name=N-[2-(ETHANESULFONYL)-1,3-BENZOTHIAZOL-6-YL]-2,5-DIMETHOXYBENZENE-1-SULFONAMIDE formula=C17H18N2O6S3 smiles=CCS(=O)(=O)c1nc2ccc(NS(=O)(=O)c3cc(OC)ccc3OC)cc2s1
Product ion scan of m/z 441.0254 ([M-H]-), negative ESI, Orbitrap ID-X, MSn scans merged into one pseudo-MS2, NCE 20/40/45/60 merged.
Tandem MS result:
441.0252|19 "C17H17N2O6S3-",349.0317|28 "C15H13N2O4S2-",347.0162|12 "C15H11N2O4S2-",269.0386|17,255.0230|18,254.0153|100,253.0438|39,253.0076|41,238.0205|47,225.0128|19,221.0355|17,210.0256|13,209.0177|27,197.0177|10,193.0406|11,57.9755|12.
